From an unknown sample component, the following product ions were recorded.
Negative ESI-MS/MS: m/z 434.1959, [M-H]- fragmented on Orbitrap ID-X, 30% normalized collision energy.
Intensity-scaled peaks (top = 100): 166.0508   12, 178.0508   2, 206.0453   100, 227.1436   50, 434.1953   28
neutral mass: 435.2046
formula: C26H29NO5
rdbe: 13
smiles: COC(=O)c1ccc(O)c(NC(=O)COc2ccc(C34CC5CC(CC(C5)C3)C4)cc2)c1
